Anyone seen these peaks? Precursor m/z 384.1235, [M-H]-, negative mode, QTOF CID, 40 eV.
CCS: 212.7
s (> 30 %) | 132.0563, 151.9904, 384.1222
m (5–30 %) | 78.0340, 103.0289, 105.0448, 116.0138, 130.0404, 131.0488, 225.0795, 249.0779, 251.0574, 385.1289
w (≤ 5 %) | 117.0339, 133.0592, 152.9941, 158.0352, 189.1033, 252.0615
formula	C19H20ClN5O2
smiles	CC(C)CNC(=O)c1ccc(NC(=O)c2cncc3ncn(C)c23)cc1Cl
